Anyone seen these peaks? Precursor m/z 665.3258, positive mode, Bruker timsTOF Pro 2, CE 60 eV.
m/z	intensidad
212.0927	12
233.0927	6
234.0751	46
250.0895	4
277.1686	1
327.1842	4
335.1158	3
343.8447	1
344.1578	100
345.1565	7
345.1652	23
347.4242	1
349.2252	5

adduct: [2M+Na]+
neutral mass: 321.1689
formula: C16H23N3O4
smiles: CC1(C(=O)O)CCN(C(=O)CCc2nc(C3CCCC3)no2)C1
